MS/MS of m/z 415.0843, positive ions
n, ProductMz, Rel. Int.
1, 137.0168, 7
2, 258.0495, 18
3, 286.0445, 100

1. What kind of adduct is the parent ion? [M+H]+
2. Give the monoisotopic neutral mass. 414.0762
3. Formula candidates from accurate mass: C13H19F5O7S (-0.3 ppm), C20H13F3N4OS (+1.9 ppm), C18H15F4N2O3P (+3.3 ppm); 136 CHNOPSFCl formulas within 5 ppm
4. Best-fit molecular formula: C20H13F3N4OS
5. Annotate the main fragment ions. 286.0445 C14H9FN3OS+; 258.0495 C13H9FN3S+
6. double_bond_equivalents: 15
7. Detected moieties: amide; thioether; benzene ring; pyrazole; aryl fluoride
8. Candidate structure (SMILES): O=C(CSc1nccn2nc(-c3ccc(F)cc3)cc12)Nc1ccc(F)cc1F
9. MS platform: Orbitrap ID-X
10. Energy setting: 30% (normalized)
